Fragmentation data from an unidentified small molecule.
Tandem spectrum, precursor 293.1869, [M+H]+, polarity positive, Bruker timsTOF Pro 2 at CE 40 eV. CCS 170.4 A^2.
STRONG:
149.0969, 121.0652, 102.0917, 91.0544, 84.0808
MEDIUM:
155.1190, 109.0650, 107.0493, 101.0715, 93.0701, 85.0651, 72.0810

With [M+H]+ as the ion type, we get M = 293.1869 - 1.0073 = 292.1796.
14 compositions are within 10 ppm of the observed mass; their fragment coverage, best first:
C16H24N2O3 +3.2 ppm, 100%
C9H21FN8O2 +8.5 ppm, 56%
C9H24N8OS +0.8 ppm, 45%
Best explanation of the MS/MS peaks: C16H24N2O3 (+3.2 ppm, RDBE 6).
Identify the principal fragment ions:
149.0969 C10H13O+, loss of C6H12N2O2
121.0652 C8H9O+, loss of C8H16N2O2
107.0493 C7H7O+, loss of C9H18N2O2
102.0917 C5H12NO+, loss of C11H13NO2
93.0701 C7H9+, loss of C9H16N2O3
91.0544 C7H7+, loss of C9H18N2O3
84.0808 C5H10N+, loss of C11H15NO3
Substructure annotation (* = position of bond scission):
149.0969 *C(C)COc1ccc(C)cc1
121.0652 *COc1ccc(C)cc1
107.0493 *Oc1ccc(C)cc1
102.0917 *NC1CCOC1C
Identified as 3-(2-methyloxolan-3-yl)-1-[1-(4-methylphenoxy)propan-2-yl]urea (C16H24N2O3); SMILES: Cc1ccc(OCC(C)NC(=O)NC2CCOC2C)cc1
